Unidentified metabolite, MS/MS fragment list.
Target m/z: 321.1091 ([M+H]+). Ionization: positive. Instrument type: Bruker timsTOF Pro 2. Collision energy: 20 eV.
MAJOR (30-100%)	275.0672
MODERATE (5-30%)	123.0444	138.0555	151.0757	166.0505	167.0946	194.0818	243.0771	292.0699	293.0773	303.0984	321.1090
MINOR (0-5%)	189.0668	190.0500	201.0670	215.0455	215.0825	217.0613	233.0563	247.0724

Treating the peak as [M+H]+ leaves a neutral of 321.1091 - 1.0073 = 320.1018 Da.
With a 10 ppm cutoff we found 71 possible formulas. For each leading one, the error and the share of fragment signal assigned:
C15H22ClFO2S +1.6 ppm, 65%
C14H22FO3PS +2.2 ppm, 84%
C11H12F4N6O +3.0 ppm, 61%
C15H16N2O6 +3.1 ppm, 99%
C13H18F2N2O3S +3.8 ppm, 89%
Top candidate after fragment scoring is C15H16N2O6 at +3.1 ppm with RDBE 9.
Interpreting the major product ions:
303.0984 C15H15N2O5+, loss of water (H2O)
293.0773 C13H13N2O6+, loss of ethylene (C2H4)
292.0699 C13H12N2O6+, loss of C2H5
275.0672 C13H11N2O5+, loss of ethanol (C2H6O)
243.0771 C13H11N2O3+, loss of C2H6O3
167.0946 C9H13NO2+, loss of C6H4NO4
166.0505 C8H8NO3+, loss of C7H9NO3
151.0757 C9H11O2+, loss of C6H6N2O4
123.0444 C7H7O2+, loss of C8H10N2O4
Structural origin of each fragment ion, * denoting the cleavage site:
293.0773 *Oc1ccc(OC)cc1NC(=O)c1cc(C(=O)OC)on1
292.0699 *Oc1ccc(OC)cc1NC(=O)c1cc(C(=O)OC)on1
275.0672 *c1ccc(OC)cc1NC(=O)c1cc(C(=O)OC)on1
167.0946 *Nc1cc(OC)ccc1OCC
The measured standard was methyl 3-[(2-ethoxy-5-methoxyphenyl)carbamoyl]-1,2-oxazole-5-carboxylate (C15H16N2O6), SMILES CCOc1ccc(OC)cc1NC(=O)c1cc(C(=O)OC)on1.
